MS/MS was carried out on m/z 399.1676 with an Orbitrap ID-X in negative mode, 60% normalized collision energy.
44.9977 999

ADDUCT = [M+HCOO]-
CANDIDATE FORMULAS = C19H22N4O3 (+0.6 ppm), C17H24F2N4S (+1.2 ppm), C16H29ClF2N2S (-4.0 ppm); 27 CHNOPSFCl formulas within 5 ppm
FORMULA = C19H22N4O3
SMILES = c1cccc2c(C)cn(CC(=O)N3CC(O)CC3c3nnc(CC)o3)c12
